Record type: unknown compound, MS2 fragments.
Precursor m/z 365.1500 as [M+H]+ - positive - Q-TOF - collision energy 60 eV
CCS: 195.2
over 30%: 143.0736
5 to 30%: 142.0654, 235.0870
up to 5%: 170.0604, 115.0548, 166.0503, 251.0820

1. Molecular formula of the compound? C21H20N2O4
2. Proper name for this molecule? N-(7-ethoxy-2,3-dihydro-1,4-benzodioxin-6-yl)-4-methylquinoline-6-carboxamide
3. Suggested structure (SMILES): CCOc1cc2c(cc1NC(=O)c1ccc3nccc(C)c3c1)OCCO2
